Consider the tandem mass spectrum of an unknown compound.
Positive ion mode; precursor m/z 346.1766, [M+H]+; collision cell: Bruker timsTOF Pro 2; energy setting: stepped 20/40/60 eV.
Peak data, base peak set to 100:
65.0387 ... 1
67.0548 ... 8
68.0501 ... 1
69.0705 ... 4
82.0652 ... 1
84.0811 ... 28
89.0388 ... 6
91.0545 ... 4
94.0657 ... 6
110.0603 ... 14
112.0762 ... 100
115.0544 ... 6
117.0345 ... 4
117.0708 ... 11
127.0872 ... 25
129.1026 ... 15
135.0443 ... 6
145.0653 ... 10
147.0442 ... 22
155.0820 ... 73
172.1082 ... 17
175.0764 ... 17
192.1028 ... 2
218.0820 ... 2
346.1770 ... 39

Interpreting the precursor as [M+H]+ gives M = 346.1766 - 1.0073, i.e. 345.1693 Da.
Accurate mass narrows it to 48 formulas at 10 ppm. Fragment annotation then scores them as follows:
C11H23N9O2S -0.6 ppm, 100%
C18H23N3O4 +1.4 ppm, 100%
C13H24ClN7O2 +3.8 ppm, 86%
C12H24N7O3P +4.3 ppm, 99%
C11H20FN9O3 +5.8 ppm, 100%
Parsimony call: C18H23N3O4 (+1.4 ppm, RDBE 9) beats C11H23N9O2S, which covers the fragments equally but needs more heteroatom kinds.
Assign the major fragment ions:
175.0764 C11H11O2+, loss of C7H13N3O2
172.1082 C7H14N3O2+, loss of C11H10O2
155.0820 C7H11N2O2+, loss of C11H13NO2
147.0442 C9H7O2+, loss of C9H17N3O2
127.0872 C6H11N2O+, loss of C12H13NO3
112.0762 C6H10NO+, loss of C12H14N2O3
84.0811 C5H10N+, loss of C13H14N2O4; tetrahydropyridinium (piperidine type)
The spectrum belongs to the C18H23N3O4 compound NC(=O)C1CCN(C(=O)NCC2(c3ccc4c(c3)OCO4)CC2)CC1.
